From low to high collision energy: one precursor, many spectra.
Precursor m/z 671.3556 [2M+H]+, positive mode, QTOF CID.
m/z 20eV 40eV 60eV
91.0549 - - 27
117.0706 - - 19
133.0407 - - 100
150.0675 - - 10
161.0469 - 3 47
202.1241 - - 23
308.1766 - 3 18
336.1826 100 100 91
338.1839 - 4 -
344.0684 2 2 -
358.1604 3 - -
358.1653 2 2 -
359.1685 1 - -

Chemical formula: C19H21N5O. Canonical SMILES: Cn1nnc2cc(C(=O)N3CCCC3CCc3ccccc3)cnc21.
